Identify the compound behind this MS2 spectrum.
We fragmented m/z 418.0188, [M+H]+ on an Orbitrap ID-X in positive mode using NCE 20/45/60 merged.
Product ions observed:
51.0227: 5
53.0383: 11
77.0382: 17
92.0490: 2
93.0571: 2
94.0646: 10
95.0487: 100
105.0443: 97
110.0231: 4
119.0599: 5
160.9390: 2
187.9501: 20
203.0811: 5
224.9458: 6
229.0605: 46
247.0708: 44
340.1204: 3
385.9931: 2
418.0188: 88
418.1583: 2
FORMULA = C18H13BrFN3O3
SMILES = COc1cc(=O)n(-c2ccccc2)nc1C(=O)Nc1ccc(Br)cc1F
NAME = N-(4-bromo-2-fluorophenyl)-4-methoxy-6-oxo-1-phenyl-1,6-dihydropyridazine-3-carboxamide
